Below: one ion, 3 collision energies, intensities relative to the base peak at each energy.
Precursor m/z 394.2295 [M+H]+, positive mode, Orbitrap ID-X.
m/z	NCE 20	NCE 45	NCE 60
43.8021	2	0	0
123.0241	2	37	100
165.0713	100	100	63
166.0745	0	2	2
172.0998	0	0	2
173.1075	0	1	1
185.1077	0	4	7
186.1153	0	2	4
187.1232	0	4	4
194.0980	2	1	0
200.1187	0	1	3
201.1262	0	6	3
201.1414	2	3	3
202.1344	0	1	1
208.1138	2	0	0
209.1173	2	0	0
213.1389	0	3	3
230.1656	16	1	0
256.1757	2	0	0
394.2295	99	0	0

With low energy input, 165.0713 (C10H10FO+) is the prominent product ion; with high energy input, 123.0241 (C7H4FO+) is.
FRAGMENTS	230.1656 C14H20N3+; 165.0713 C10H10FO+; 123.0241 C7H4FO+
FORMULA	C24H28FN3O
SMILES	C1CC2C(CN1CCCC(=O)c1ccc(F)cc1)c1cccc3c1N2CCN3C
NAME	lumateperone
